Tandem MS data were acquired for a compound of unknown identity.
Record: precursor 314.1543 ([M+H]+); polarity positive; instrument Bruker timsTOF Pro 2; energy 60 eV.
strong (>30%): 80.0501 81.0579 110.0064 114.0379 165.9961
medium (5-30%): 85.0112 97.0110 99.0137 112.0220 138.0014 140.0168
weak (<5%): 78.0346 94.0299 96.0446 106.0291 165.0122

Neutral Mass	313.1460
Precursor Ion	C14H24N3O3S+
Fragments	165.9961 C7H4NO2S+; 114.0379 C5H8NS+; 110.0064 C5H4NS+; 81.0579 C5H7N+; 80.0501 C5H6N+
Formula	C14H23N3O3S
Rdbe	5
Groups	amide; alcohol; urea; thiophene
Smiles	CCNC(=O)c1cc(NC(=O)NC(C)(CC)CO)c(C)s1
